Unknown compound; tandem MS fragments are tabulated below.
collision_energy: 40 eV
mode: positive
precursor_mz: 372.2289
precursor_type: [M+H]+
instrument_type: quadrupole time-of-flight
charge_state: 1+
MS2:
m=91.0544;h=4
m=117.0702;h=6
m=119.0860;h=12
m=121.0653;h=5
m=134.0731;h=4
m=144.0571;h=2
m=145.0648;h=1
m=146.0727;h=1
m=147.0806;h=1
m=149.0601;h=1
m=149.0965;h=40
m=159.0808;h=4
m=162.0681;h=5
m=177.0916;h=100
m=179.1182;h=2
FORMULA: C21H29N3O3
SMILES: CCn1ccnc1C1OCCCC1NCc1cc(OC)cc2c1OC(C)C2
